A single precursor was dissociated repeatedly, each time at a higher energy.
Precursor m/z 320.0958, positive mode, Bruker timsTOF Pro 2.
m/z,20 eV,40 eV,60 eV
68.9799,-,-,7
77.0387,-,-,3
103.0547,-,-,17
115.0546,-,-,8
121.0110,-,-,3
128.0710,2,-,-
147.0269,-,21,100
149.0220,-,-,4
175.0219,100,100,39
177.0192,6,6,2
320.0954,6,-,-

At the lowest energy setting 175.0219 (C10H7OS+) is the base peak; at the highest, 147.0269 (C9H7S+) is.
ADDUCT	[M+H]+
FRAGMENTS	175.0219 C10H7OS+; 147.0269 C9H7S+
FORMULA	C16H17NO4S
SMILES	O=C(O)CC1CN(C(=O)c2sc3ccccc3c2C)CCO1
NAME	2-[4-(3-methyl-1-benzothiophene-2-carbonyl)morpholin-2-yl]acetic acid
